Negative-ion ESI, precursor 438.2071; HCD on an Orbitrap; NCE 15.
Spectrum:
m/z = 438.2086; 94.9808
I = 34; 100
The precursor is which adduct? [M+Cl]-
Which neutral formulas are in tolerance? C13H34FN7O4S (0.0 ppm), C16H31ClFN9 (+0.5 ppm), C24H29N5O (+1.2 ppm), C12H33N7O8 (-3.4 ppm), C19H29F4N5 (+4.4 ppm); 26 CHNOPSFCl formulas within 5 ppm
Molecular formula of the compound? C24H29N5O
